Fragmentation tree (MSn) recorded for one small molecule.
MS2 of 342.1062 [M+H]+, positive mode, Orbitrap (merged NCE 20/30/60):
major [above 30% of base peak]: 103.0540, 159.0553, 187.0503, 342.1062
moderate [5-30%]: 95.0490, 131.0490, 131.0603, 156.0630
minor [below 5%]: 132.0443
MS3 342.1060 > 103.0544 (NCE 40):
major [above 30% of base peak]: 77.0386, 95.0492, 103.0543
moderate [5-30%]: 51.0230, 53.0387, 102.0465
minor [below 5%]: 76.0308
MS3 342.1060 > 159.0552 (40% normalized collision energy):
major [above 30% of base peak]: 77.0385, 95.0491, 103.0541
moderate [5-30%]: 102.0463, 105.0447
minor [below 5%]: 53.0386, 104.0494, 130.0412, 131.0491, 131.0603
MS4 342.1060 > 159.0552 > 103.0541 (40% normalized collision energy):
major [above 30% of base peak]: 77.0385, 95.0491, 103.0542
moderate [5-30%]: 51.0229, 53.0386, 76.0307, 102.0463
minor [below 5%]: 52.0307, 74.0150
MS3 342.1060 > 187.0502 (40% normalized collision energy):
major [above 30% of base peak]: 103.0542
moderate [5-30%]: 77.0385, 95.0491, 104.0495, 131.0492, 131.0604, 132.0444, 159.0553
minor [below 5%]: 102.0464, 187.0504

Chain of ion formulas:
C15H15F3N3O3+ -(C6H8F3NO2)-> C9H7N2O+ -(CN2O)-> C8H7+
C15H15F3N3O3+ -(C5H8F3NO)-> C10H7N2O2+
{"formula": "C15H14F3N3O3", "smiles": "O=C(Cc1n[nH]c(=O)c2ccccc12)N1CCOC(C(F)(F)F)C1"}
